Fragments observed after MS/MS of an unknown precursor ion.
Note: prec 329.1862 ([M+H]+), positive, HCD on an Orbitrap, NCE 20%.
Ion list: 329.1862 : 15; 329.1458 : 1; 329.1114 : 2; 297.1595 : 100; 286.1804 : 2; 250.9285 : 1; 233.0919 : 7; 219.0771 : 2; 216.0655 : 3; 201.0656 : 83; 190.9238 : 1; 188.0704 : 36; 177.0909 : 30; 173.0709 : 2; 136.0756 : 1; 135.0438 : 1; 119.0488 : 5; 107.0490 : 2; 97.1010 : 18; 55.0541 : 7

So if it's [M+H]+, the molecule itself is 329.1862 - 1.0073 = 328.1789 Da.
Of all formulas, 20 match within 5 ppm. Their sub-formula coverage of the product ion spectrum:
C11H26ClFN6O2 -0.2 ppm, 46%
C10H26FN6O3P +0.4 ppm, 69%
C19H24N2O3 +0.7 ppm, 99%
C9H22F2N8O3 +1.9 ppm, 94%
C16H28ClF3O +2.6 ppm, 71%
Selected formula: C19H24N2O3 (error +0.7 ppm, RDBE 9).
Main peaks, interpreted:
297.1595 C18H21N2O2+, loss of methanol (CH4O)
201.0656 C11H9N2O2+, loss of C8H16O
188.0704 C11H10NO2+, loss of C8H15NO
97.1010 C7H13+, loss of C12H12N2O3
55.0541 C4H7+, loss of C15H18N2O3
Annotation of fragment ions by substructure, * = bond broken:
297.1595 *C(=O)c1cn(CC(=O)NC2CCCCCC2)c2ccccc12
201.0656 *NC(=O)Cn1cc(C(*)=O)c2ccccc21
188.0704 *Cn1cc(C(=O)OC)c2ccccc21
97.1010 *C1CCCCCC1
Final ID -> COC(=O)c1cn(CC(=O)NC2CCCCCC2)c2ccccc12 | C19H24N2O3
